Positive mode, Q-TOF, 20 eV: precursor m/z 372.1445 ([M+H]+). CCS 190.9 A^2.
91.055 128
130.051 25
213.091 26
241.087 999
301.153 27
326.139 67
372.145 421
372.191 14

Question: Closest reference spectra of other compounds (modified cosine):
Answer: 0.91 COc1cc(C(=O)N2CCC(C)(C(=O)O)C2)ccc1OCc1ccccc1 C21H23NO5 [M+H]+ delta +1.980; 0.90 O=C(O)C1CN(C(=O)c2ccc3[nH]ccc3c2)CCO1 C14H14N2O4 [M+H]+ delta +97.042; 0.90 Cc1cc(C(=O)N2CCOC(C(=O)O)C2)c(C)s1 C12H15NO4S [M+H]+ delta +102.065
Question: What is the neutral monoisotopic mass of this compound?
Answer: 371.1369
Question: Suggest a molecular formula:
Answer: C20H21NO6
Question: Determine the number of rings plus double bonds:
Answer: 11
Question: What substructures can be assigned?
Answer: carboxylic acid; amide; methoxy; benzene ring; morpholine
Question: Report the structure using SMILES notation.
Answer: COc1cc(C(=O)N2CCOC(C(=O)O)C2)ccc1OCc1ccccc1
